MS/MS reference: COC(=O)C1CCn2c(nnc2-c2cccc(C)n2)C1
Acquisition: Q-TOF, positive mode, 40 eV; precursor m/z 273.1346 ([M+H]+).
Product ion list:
<mz_array>213.114 273.135 211.098 119.061 185.108 174.091 145.078</mz_array>
<intensity_array>100.0 37.0 16.5 16.2 16.2 15.9 13.0</intensity_array>
